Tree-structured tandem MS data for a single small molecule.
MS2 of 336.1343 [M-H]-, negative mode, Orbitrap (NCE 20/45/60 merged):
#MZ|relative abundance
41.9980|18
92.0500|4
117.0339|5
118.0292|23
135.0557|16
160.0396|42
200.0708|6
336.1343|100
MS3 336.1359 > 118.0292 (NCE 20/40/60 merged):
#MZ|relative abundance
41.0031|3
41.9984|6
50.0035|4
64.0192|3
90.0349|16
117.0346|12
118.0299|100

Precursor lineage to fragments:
C19H18N3O3- -(C12H14N2O2)-> C7H4NO-
Proposed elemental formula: C19H19N3O3. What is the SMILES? Cc1ccc(C(=O)NCCCNc2cc(=O)oc3ccccc23)cn1.
